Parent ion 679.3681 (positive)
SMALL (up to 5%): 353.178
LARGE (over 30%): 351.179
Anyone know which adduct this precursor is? [2M+Na]+. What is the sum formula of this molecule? C18H24N4O2. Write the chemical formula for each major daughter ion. 351.179 C18H24N4NaO2+. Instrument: Bruker timsTOF Pro 2. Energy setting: 20 eV. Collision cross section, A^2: 269.5.
